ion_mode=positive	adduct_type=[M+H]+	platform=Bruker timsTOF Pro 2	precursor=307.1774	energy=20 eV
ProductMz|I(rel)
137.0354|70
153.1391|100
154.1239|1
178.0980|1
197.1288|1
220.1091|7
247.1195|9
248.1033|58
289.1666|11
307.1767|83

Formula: C15H22N4O3
Name: 1-(1-methyl-6-oxo-1,6-dihydropyridazine-3-carbonyl)-N-propylpiperidine-3-carboxamide
Smiles: CCCNC(=O)C1CCCN(C(=O)c2ccc(=O)n(C)n2)C1
